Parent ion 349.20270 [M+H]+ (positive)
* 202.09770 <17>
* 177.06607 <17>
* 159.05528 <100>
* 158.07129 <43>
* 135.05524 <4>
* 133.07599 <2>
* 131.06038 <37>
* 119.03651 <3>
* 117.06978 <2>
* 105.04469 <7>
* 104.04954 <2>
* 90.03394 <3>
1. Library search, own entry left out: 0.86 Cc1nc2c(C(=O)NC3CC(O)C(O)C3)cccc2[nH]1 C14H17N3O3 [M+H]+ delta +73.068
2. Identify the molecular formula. C21H24N4O
3. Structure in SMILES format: c1(C)nc(C(=O)N2CCNCC2c2ccc(CC)cc2)c2ccccn12
4. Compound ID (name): 2-(4-ethylphenyl)-1-{3-methylimidazo[1,5-a]pyridine-1-carbonyl}piperazine
5. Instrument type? Orbitrap ID-X
6. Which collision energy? NCE 60%
